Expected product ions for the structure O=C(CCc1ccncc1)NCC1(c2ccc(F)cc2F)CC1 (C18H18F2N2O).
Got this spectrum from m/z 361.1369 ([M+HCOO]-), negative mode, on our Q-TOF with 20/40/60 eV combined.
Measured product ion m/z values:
78.033 4
104.050 27
132.045 79
147.049 10
162.072 100
295.125 28
CCS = 193.5
